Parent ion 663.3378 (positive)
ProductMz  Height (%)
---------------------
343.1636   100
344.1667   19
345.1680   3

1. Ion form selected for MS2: [2M+Na]+
2. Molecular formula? C17H24N2O4
3. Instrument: Bruker timsTOF Pro 2
4. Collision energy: 40 eV
5. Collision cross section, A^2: 260.0
